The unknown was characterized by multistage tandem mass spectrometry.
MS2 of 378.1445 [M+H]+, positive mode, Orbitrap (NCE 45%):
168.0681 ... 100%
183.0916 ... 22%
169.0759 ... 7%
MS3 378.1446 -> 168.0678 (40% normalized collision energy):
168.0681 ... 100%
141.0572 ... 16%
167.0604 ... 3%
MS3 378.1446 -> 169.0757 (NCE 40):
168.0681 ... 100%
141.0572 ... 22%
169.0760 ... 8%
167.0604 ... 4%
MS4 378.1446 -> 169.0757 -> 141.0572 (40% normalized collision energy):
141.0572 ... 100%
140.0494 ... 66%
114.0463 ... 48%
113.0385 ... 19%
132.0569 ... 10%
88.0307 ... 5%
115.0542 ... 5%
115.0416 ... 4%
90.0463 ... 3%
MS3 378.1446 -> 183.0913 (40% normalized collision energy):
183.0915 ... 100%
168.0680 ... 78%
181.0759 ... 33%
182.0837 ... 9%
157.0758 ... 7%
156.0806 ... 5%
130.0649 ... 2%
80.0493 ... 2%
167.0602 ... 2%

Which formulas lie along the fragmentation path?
C21H20N3O4+ -(C10H12NO4)-> C11H8N2+
C21H20N3O4+ -(C10H11NO4)-> C11H9N2+ -(CH2N)-> C10H7N+
Q: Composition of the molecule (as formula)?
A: C21H19N3O4
Q: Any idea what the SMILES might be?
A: CC(Oc1ccc2c(c1)OCO2)C(=O)NCc1cccnc1-c1ccncc1
